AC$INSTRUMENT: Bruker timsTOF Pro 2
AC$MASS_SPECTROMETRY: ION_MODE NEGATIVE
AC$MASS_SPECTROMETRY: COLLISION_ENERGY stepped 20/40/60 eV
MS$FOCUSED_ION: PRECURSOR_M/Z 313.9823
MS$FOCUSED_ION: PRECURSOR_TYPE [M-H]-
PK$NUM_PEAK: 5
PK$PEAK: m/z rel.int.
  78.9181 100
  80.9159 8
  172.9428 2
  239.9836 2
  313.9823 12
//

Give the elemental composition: C12H11BrFNO3
Which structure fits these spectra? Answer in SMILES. O=C(O)CN(C(=O)c1cc(F)ccc1Br)C1CC1
